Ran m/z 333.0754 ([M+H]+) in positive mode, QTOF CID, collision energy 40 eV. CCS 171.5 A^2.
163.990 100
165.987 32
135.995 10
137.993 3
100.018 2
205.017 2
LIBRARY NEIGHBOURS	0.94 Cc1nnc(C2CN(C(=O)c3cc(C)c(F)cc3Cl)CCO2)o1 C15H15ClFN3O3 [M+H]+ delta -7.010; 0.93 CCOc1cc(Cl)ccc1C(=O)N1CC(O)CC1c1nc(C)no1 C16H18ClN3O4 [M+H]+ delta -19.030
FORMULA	C15H13ClN4O3
SMILES	Cc1nc(C2CN(C(=O)c3cc(C#N)ccc3Cl)CCO2)no1
